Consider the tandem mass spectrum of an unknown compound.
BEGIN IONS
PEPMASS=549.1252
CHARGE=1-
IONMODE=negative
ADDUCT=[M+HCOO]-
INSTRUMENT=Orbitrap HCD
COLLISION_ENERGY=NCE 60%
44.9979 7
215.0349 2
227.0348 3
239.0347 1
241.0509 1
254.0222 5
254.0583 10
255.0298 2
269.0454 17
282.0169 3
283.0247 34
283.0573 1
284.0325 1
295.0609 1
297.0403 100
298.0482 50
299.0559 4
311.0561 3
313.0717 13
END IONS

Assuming [M+HCOO]-, subtracting the adduct gives 549.1252 - 44.9982 = 504.1270 Da for the neutral.
For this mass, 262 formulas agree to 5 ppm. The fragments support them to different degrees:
C24H15F3N8O2 0.0 ppm, 100%
C24H24O12 +0.4 ppm, 99%
C26H27ClF2N2S2 -0.5 ppm, 100%
C26H18F6N2O2 -0.5 ppm, 100%
C24H29ClF3O2PS +0.7 ppm, 100%
Tied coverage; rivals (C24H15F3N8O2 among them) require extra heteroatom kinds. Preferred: C24H24O12, +0.4 ppm, RDBE 13.
So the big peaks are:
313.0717 C17H13O6-, loss of C8H12O8
299.0559 C16H11O6-, loss of C9H14O8
298.0482 C16H10O6-, loss of C9H15O8
297.0403 C16H9O6-, loss of C9H16O8
269.0454 C15H9O5-, loss of C10H16O9
254.0583 C15H10O4-, loss of C10H15O10
44.9979 CHO2-, loss of C24H24O12
Parts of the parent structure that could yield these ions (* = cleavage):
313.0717 *Oc1cc2oc(-c3ccc(OC)cc3)cc(=O)c2c(O)c1OC
Taken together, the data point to Comanthosid A (C24H24O12; COC(=O)C1OC(Oc2cc3oc(-c4ccc(OC)cc4)cc(=O)c3c(O)c2OC)C(O)C(O)C1O).
Compound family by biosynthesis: Shikimates and Phenylpropanoids > Flavonoids
Which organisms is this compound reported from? Comanthosphace japonica
